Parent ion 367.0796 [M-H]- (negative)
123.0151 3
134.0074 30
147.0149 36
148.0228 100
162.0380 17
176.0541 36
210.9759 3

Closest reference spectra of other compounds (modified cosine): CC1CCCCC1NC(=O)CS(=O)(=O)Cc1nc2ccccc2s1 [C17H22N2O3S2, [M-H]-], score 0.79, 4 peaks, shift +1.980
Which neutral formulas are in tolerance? C16H20N2O4S2 (+1.2 ppm), C14H17N4O6P (-4.6 ppm), C15H13N8O2P (-8.2 ppm), C12H16N8O2S2 (+8.5 ppm), C12H21F4O4PS (+9.4 ppm); 150 CHNOPSFCl formulas within 10 ppm
Predicted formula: C16H20N2O4S2
What's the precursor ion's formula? C16H19N2O4S2-
Fragmentation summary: 210.9759 C8H5NO2S2-; 148.0228 C8H6NS-; 147.0149 C8H5NS-; 134.0074 C7H4NS-
Structure, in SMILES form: CC(C(=O)NCC1CCCO1)S(=O)(=O)Cc1nc2ccccc2s1
Instrument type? Bruker timsTOF Pro 2
Which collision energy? 40 eV
CCS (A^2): 182.8
